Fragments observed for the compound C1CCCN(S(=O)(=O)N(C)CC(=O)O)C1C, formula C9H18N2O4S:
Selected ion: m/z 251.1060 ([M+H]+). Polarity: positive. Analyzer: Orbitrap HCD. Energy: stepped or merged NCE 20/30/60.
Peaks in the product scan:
44.049:100[C2H6N+] 55.054:17[C4H7+] 56.049:11[C3H6N+] 61.010:4 70.065:8[C4H8N+] 83.085:4[C6H11+] 84.080:26[C5H10N+] 88.039:4[C3H6NO2+] 90.055:6[C3H8NO2+] 96.080:4[C6H10N+] 98.096:45[C6H12N+] 108.011:5[C2H6NO2S+] 124.006:7[C2H6NO3S+] 162.058:23[C6H12NO2S+] 205.100:18[C8H17N2O2S+] 251.106:18[C9H19N2O4S+]
